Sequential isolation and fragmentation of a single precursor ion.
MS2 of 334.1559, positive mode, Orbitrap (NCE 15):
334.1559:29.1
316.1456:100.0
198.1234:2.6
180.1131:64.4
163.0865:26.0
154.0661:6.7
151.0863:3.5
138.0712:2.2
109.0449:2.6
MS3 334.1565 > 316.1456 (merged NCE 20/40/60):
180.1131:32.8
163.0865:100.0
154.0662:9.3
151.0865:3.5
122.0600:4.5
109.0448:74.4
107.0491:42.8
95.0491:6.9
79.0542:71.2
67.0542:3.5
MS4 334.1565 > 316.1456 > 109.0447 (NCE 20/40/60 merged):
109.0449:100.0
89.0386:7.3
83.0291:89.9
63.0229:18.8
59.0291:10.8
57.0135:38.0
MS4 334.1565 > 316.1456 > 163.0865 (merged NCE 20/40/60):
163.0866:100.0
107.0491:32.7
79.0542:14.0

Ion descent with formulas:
C17H21FN3O3+ -(H2O)-> C17H19FN3O2+ -(C10H13N3O2)-> C7H6F+
C17H21FN3O3+ -(H2O)-> C17H19FN3O2+ -(C8H8FNO)-> C9H11N2O+
ADDUCT	[M+H]+
FORMULA	C17H20FN3O3
SMILES	Cc1noc(C2CC(O)C(CNC(=O)Cc3ccc(F)cc3)C2)n1
